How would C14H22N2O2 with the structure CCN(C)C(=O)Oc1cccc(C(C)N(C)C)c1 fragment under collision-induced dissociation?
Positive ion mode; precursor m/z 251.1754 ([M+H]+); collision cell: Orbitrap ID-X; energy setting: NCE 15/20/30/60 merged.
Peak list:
high (30-100%) | 46.065	58.029	86.060	206.118
low (0-5%) | 58.065	251.175
